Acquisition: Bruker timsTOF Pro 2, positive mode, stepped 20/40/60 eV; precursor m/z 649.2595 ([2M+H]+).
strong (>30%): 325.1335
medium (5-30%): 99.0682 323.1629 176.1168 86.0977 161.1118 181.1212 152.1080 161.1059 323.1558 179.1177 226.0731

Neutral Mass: 324.1256
Formula: C14H20N4O3S
Precursor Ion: C28H41N8O6S2+
Smiles: O=S(=O)(CC1(C#N)CC1)NC1CCCOC1c1cnn(C)c1
